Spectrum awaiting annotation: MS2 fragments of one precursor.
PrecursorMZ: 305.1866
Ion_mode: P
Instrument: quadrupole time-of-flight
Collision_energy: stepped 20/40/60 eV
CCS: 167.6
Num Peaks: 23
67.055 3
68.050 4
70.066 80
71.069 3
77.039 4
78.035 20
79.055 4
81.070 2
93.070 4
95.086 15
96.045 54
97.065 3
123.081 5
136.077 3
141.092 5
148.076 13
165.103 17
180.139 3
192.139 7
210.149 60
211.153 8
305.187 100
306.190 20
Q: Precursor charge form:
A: [M+H]+
Q: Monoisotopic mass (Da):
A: 304.1787
Q: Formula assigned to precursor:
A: C17H25N2O3+
Q: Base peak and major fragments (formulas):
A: 210.149 C12H20NO2+; 165.103 C9H13N2O+; 96.045 C5H6NO+; 78.035 C5H4N+; 70.066 C4H8N+
Q: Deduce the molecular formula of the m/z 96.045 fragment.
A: C5H6NO+
Q: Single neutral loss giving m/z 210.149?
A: C5H5NO
Q: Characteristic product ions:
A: 70.066 = pyrrolinium (proline/pyrrolidine immonium)
Q: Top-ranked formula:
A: C17H24N2O3
Q: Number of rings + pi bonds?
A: 7
Q: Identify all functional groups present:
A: amide; pyridine; pyrrolidine
Q: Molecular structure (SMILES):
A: O=C(CCC1CCOCC1)N1CCC(Oc2ccccn2)C1
